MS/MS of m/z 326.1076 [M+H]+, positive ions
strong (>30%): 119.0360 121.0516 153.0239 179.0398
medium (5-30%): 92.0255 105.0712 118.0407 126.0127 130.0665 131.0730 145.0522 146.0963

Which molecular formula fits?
C16H15N5OS
Give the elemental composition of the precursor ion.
C16H16N5OS+
What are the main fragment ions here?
179.0398 C7H7N4S+, 153.0239 C5H5N4S+, 146.0963 C10H12N+, 131.0730 C9H9N+, 130.0665 C9H8N+, 121.0516 C5H5N4+, 119.0360 C5H3N4+, 105.0712 C8H9+
Groups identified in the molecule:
amide, thioether, benzene ring, imidazole, pyrimidine
Best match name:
1-(2,3-dihydro-1H-indol-1-yl)-2-(9H-purin-6-ylsulfanyl)propan-1-one
Propose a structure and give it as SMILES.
CC(Sc1ncnc2[nH]cnc12)C(=O)N1CCc2ccccc21
Instrument:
Bruker timsTOF Pro 2
Which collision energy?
60 eV
CCS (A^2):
176.8
